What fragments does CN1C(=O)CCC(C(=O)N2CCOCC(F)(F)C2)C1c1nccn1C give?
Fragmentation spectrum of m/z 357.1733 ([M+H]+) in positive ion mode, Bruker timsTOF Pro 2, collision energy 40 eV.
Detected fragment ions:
189.067 (100), 220.109 (71), 161.072 (51), 164.052 (30, C6H8F2NO2+), 133.077 (22), 138.055 (17, C7H8NO2+), 120.026 (17, C4H4F2NO+), 192.114 (16), 326.132 (14, C15H18F2N3O3+), 135.092 (11, C8H11N2+), 163.086 (10, C9H11N2O+), 96.068 (10, C5H8N2+), 95.060 (9, C5H7N2+), 124.087 (8, C6H10N3+), 134.041 (7, C5H6F2NO+), 230.110 (7, C10H14F2N3O+)
Ion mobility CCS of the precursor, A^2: 173.0
